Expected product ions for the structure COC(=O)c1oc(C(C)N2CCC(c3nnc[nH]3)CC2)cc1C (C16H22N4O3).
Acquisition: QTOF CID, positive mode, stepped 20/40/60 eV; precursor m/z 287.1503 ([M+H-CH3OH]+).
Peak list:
tall (over 30%): 134.0609 [C8H8NO+] / 287.1510 [C15H19N4O2+]
medium (5 to 30%): 93.0582 [C6H7N+] / 106.0659 [C7H8N+] / 108.0815 [C7H10N+]
short (up to 5%): 77.0395 [C6H5+] / 78.0348 / 203.1190 / 230.1299 [C13H16N3O+] / 231.1131 / 246.1242
CCS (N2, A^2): 170.6
